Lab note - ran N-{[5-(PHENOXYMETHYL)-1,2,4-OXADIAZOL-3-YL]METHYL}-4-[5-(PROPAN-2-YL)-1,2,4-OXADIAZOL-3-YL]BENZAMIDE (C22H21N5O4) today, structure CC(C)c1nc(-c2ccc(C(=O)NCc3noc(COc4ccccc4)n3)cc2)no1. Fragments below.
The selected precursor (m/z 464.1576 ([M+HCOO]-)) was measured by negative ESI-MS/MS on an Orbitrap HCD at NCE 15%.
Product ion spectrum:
44.9976 39
175.0503 100
418.1515 10 C22H20N5O4-
